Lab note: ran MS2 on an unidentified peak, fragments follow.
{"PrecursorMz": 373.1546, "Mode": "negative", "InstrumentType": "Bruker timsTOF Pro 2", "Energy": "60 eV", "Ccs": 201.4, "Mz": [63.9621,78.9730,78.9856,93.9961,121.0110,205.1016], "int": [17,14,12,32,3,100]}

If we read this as [M-H]-, the neutral should be 373.1546 + 1.0073 = 374.1619 Da.
With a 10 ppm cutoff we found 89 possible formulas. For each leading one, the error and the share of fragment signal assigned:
C13H28F2N4O2S2 -0.8 ppm, 100%
C10H27ClN8O3S +0.9 ppm, 98%
C15H26N4O5S -1.4 ppm, 100%
C15H29ClF2N2O2S +3.3 ppm, 100%
C12H27FN4O6S -4.4 ppm, 98%
Tie-break: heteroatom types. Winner C15H26N4O5S (-1.4 ppm, RDBE 5); runner-up C13H28F2N4O2S2 needs more element kinds.
Reading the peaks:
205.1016 C8H17N2O2S-, loss of C7H8N2O3
93.9961 CH4NO2S-, loss of C14H21N3O3
78.9856 CH3O2S-, loss of C14H22N4O3
78.9730 HNO2S-, loss of C15H24N3O3
63.9621 O2S-, loss of C15H25N4O3
Give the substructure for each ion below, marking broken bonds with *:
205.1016 *N1CCCCC1CCNS(C)(=O)=O
93.9961 *NS(C)(=O)=O
78.9856 *S(C)(=O)=O
78.9730 *NS(*)(=O)=O
The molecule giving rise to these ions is O=S(C)(=O)NCCC1CCCCN1C(=O)NCCN1C(=O)CCC1=O (C15H26N4O5S).
